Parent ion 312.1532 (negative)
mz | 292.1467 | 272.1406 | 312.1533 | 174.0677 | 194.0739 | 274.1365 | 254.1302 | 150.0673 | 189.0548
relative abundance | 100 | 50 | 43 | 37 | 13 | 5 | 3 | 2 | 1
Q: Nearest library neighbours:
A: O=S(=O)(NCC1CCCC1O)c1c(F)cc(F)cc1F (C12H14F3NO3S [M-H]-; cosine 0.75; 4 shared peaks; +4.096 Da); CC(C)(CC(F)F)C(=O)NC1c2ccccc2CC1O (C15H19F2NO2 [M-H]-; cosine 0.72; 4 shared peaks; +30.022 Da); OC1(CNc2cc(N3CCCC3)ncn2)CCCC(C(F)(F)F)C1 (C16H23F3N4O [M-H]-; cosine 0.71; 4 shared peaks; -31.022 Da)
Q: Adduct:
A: [M-H]-
Q: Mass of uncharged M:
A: 313.1602
Q: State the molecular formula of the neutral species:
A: C15H21F2N3O2
Q: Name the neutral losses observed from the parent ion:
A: FH (hydrogen fluoride) to 292.1467
Q: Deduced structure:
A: C1CCCC(O)(C(F)(F)CNC(=O)c2n[nH]c3c2CCC3)C1
Q: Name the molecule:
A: N-[2,2-difluoro-2-(1-hydroxycyclohexyl)ethyl]-1H,4H,5H,6H-cyclopenta[c]pyrazole-3-carboxamide
Q: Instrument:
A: Bruker timsTOF Pro 2
Q: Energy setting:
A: 20 eV
Q: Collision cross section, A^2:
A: 173.3
